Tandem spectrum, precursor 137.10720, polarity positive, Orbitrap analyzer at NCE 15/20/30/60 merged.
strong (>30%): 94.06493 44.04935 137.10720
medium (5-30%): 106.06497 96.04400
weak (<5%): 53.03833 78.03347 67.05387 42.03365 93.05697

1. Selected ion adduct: [M+H]+
2. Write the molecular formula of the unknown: C8H12N2
3. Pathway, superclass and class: Alkaloids / Nicotinic acid alkaloids
4. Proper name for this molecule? betahistine
5. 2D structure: CNCCc1ccccn1
6. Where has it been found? Caenorhabditis elegans
